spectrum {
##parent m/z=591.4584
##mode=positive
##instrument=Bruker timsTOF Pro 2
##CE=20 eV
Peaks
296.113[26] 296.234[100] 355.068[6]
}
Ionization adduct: [2M+H]+. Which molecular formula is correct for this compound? C16H29N3O2. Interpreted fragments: 296.234 C16H30N3O2+.
